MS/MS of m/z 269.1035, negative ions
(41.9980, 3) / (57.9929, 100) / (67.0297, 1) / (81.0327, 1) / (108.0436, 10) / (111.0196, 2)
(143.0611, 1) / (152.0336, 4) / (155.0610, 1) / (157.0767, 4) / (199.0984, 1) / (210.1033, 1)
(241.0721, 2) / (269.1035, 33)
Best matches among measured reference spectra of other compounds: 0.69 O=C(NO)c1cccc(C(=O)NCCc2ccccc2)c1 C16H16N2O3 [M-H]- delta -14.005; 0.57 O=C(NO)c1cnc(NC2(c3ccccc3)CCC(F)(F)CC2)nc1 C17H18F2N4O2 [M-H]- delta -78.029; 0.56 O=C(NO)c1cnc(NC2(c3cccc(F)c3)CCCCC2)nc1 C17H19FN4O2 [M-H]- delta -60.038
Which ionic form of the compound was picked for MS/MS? [M-H]-
Which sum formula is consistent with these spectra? C14H14N4O2
Which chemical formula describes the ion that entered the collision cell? C14H13N4O2-
Which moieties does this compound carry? amide, benzene ring, pyrimidine
Putative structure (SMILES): O=C(NO)c1cnc(NC2(c3ccccc3)CC2)nc1
Instrument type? Orbitrap ID-X
Which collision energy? NCE 30
